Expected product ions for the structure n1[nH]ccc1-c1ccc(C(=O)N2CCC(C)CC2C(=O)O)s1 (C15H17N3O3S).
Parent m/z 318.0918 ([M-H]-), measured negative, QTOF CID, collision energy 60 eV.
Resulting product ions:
<mzs>80.9807 88.0191 91.0302 113.0007 115.0302 121.0117 122.0071 144.0432 149.0173 149.0223 182.0633 240.1127</mzs>
<intensities>21 11 100 7 69 35 20 8 72 14 13 7</intensities>
<ion>"C4HS-" "C6H2N-" "" "" "" "" "C6H4NS-" "" "C7H5N2S-" "" "C9H12NOS-" ""</ion>
